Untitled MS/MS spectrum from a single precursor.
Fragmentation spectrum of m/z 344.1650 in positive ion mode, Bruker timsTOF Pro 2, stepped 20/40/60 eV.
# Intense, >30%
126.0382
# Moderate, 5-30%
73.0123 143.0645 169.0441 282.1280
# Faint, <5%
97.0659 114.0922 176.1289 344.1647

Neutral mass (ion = [M+H]+): 344.1650 - 1.0073 = 343.1577 Da.
50 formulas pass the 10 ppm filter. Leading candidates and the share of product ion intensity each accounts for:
C15H25N3O4S +3.3 ppm, 97%
C13H22FN7OS -3.9 ppm, 95%
C9H26N7O3PS +6.3 ppm, 89%
C10H23F2N7O2S -7.2 ppm, 87%
Result: C15H25N3O4S explains the most MS/MS signal at +3.3 ppm, RDBE 5.
The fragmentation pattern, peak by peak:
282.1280 C13H20N3O2S+, loss of C2H6O2
176.1289 C8H18NO3+, loss of C7H8N2OS
169.0441 C7H9N2OS+, loss of C8H17NO3
143.0645 C6H11N2S+, loss of C9H15NO4
126.0382 C6H8NS+, loss of C9H18N2O4
114.0922 C6H12NO+, loss of C9H14N2O3S
Proposed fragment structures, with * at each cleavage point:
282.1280 *C1(CNC(=O)NC(C)c2ncc(C)s2)CCOCC1
176.1289 *NCC1(OCCO)CCOCC1
169.0441 *C(=O)NC(C)c1ncc(C)s1
143.0645 *NC(C)c1ncc(C)s1
The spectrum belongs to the C15H25N3O4S compound Cc1cnc(C(C)NC(=O)NCC2(OCCO)CCOCC2)s1.
